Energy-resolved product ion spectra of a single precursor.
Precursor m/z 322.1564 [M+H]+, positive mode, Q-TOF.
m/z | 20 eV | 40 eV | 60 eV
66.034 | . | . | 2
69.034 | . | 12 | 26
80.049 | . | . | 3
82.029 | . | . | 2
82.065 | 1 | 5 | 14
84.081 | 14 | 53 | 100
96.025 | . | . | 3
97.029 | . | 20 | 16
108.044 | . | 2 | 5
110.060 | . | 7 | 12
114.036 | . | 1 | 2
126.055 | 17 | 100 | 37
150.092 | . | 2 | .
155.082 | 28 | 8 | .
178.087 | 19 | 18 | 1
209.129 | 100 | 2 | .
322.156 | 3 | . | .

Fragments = 178.087 C10H12NO2+, 126.055 C6H8NO2+, 110.060 C6H8NO+, 97.029 C5H5O2+, 84.081 C5H10N+, 82.065 C5H8N+, 69.034 C4H5O+
Formula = C16H20FN3O3
Smiles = CNC(=O)C1(C(=O)N2CCCC(Oc3ncccc3F)C2)CC1
Name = 1-{3-[(3-fluoropyridin-2-yl)oxy]piperidine-1-carbonyl}-N-methylcyclopropane-1-carboxamide
